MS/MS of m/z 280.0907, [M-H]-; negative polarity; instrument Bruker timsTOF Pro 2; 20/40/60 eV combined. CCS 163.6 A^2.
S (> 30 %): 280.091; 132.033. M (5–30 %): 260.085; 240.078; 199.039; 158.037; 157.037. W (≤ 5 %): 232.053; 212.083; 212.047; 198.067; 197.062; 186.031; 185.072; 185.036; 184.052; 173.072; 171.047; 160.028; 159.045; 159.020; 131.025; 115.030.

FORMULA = C13H13F2N3O2
RDBE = 8
SMILES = O=C(c1ccc2[nH]c(=O)[nH]c2c1)N(CC(F)F)C1CC1
